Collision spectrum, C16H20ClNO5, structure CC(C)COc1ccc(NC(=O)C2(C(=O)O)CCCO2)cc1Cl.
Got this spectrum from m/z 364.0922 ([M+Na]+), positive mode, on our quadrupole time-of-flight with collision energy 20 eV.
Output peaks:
# mid (5-30%)
176.1082 [C11H14NO+]
# high (30-100%)
364.0919 [C16H20ClNNaO5+] / 320.1019 [C15H20ClNNaO3+] / 222.0668 [C10H14ClNNaO+]
CCS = 200.1
